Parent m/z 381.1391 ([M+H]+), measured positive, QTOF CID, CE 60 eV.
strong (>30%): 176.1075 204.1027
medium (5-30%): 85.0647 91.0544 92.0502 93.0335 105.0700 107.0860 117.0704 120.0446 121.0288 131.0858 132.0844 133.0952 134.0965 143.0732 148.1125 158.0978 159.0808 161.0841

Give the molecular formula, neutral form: C20H20N4O2S. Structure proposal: C(=O)(Nc1nc(-c2ccccc2)ns1)c1cccc(NC(=O)C(C)(C)C)c1.
